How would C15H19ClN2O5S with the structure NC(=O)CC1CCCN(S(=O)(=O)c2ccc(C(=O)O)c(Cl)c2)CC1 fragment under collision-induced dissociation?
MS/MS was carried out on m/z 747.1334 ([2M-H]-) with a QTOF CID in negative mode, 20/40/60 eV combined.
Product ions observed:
mz | abundance
---: | ---:
329.0730 | 100
286.0676 | 9
174.9626 | 6
312.0469 | 4
Ion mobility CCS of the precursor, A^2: 251.3
